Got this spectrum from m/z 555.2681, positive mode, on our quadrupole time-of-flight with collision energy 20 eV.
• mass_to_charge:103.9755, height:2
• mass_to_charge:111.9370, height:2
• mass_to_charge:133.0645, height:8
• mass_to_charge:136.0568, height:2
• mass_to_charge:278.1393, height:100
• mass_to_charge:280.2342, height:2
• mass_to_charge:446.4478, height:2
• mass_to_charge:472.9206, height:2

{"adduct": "[2M+H]+", "neutral_mass": "277.1314", "formula": "C15H19NO4", "precursor_ion": "C30H39N2O8+", "fragments": "278.1393 C15H20NO4+; 133.0645 C9H9O+", "groups": "carboxylic acid; amide; benzene ring; morpholine", "smiles": "Cc1ccc(C)c(C(=O)N2CCOC(CC(=O)O)C2)c1", "name": "2-[4-(2,5-dimethylbenzoyl)morpholin-2-yl]acetic acid"}
